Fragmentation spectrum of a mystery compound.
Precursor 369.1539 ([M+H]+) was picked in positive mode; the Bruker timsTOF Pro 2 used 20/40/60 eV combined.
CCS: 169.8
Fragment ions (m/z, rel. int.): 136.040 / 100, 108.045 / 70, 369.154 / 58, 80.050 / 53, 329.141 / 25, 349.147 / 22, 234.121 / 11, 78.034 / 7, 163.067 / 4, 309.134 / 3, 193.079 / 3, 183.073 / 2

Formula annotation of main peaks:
349.147 C17H19F2N4O2+; 329.141 C17H18FN4O2+; 234.121 C10H15F3N3+; 163.067 C9H8FN2+; 136.040 C7H6NO2+; 108.045 C6H6NO+; 80.050 C5H6N+; 78.034 C5H4N+
Which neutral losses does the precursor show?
FH (hydrogen fluoride) to 349.147
MolecularFormula:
C17H19F3N4O2
RDBE:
9
What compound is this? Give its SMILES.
CN(CC1CCc2nc(C(F)(F)F)cn2C1)C(=O)Cn1ccccc1=O
